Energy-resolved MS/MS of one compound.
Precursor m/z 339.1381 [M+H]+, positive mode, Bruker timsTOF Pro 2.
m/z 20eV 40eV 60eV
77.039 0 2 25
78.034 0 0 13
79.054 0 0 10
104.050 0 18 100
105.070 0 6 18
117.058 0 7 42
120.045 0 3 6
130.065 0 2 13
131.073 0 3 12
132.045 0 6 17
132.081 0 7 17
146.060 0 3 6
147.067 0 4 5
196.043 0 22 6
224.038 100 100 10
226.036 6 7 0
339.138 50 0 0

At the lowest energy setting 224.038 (C10H10NO3S+) is the base peak; at the highest, 104.050 (C7H6N+) is.
{"fragments": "224.038 C10H10NO3S+, 196.043 C9H10NO2S+, 132.081 C9H10N+, 132.045 C8H6NO+, 131.073 C9H9N+, 130.065 C9H8N+, 117.058 C8H7N+, 104.050 C7H6N+", "formula": "C16H22N2O4S", "smiles": "CC1CN(C(=O)c2cccc(N3CCCS3(=O)=O)c2)C(C)CO1"}
